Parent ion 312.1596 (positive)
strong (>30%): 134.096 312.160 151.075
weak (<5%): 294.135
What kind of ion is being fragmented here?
[M+H]+
Candidate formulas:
C19H21NO3 (+0.6 ppm), C17H23F2NS (+1.3 ppm), C16H22FNO4 (-3.1 ppm), C14H21F4NO2 (+4.8 ppm); 15 CHNOPSFCl formulas within 5 ppm
Write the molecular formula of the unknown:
C19H21NO3
Record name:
N-(2,3-dihydro-1H-inden-5-yl)-2-(3,4-dimethoxyphenyl)acetamide
SMILES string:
COc1ccc(CC(=O)Nc2ccc3c(c2)CCC3)cc1OC
MS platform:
Orbitrap ID-X
CE:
20% (normalized)
